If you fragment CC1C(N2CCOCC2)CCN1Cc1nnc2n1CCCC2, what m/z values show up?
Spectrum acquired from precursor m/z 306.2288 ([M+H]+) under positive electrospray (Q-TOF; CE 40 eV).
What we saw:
30-100%: [96.081 [C6H10N+], 98.097 [C6H12N+], 183.150 [C10H19N2O+]]
5-30%: [112.076 [C6H10NO+], 126.092 [C7H12NO+], 136.087 [C7H10N3+], 140.107 [C8H14NO+], 155.119 [C8H15N2O+], 168.126]
0-5%: [100.076 [C5H10NO+]]
CCS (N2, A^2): 170.4
